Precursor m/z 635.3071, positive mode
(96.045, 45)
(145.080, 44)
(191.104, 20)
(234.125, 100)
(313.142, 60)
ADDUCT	[2M+H]+
FORMULA	C15H19N5O3
FRAGMENTS	234.125 C12H16N3O2+; 96.045 C5H6NO+
RDBE	9
SMILES	Cc1nc(CN(C)C2CCN(C(=O)c3ccc(O)nc3)C2)no1
NAME	5-(3-{methyl[(5-methyl-1,2,4-oxadiazol-3-yl)methyl]amino}pyrrolidine-1-carbonyl)pyridin-2-ol
INSTRUMENT	Bruker timsTOF Pro 2
COLLISION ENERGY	60 eV
CCS	241.3
